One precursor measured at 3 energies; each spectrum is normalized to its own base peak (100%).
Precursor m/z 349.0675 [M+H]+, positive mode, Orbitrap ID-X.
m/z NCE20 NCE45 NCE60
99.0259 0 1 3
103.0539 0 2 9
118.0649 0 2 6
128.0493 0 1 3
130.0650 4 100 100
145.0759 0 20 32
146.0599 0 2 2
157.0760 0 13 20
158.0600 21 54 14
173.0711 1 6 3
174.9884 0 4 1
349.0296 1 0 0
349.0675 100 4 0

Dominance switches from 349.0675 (C16H17N2O3S2+) to 130.0650 (C9H8N+) across the collision energy range.
1. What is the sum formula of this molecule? C16H16N2O3S2
2. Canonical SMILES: C(NS(=O)(=O)c1ccc(CC)s1)c1cccnc1-c1ccco1
